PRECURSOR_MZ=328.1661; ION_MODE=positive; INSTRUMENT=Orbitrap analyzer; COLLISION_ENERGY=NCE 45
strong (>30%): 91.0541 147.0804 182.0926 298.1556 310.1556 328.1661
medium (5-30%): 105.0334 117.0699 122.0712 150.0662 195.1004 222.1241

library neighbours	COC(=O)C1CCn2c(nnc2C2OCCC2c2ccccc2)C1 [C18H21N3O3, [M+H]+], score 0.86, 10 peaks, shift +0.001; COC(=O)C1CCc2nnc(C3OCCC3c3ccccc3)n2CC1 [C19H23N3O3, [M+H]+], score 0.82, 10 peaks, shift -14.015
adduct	[M+H]+
neutral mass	327.1583
candidate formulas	C11H21N9OS (-0.5 ppm), C11H27ClN5O2P (-0.8 ppm), C13H24F3N3OS (-1.2 ppm), C18H21N3O3 (+1.6 ppm), C13H22ClN7O (+4.2 ppm); 17 CHNOPSFCl formulas within 5 ppm
formula	C18H21N3O3
fragments	310.1556 C18H20N3O2+; 298.1556 C17H20N3O2+; 182.0926 C8H12N3O2+; 147.0804 C10H11O+; 91.0541 C7H7+
diagnostic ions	91.0541 = benzyl/tropylium
smiles	c1(C2OCCC2c2ccccc2)nnc2n1CC(C(=O)OC)CC2
